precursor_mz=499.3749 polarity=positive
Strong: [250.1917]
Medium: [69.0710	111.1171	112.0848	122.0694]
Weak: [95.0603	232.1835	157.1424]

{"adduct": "[2M+H]+", "neutral_mass": "249.1841", "formula": "C14H23N3O", "rdbe": "5", "smiles": "Cc1n[nH]c(C)c1NC(=O)C1CC(C)CC(C)C1", "instrument": "Bruker timsTOF Pro 2", "collision_energy": "60 eV", "ccs": "242.4"}
